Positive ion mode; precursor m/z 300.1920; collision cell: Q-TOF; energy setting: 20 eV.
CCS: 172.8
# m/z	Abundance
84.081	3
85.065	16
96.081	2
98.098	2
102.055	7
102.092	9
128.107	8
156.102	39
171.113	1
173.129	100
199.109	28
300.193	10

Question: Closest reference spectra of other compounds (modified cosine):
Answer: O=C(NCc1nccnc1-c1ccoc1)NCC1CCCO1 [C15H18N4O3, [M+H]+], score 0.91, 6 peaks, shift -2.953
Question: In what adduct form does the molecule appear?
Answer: [M+H]+
Question: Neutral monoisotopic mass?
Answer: 299.1845
Question: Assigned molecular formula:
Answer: C14H25N3O4
Question: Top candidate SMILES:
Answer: COCC(=O)N1CCC(NC(=O)NC2CC(OC)C2)CC1
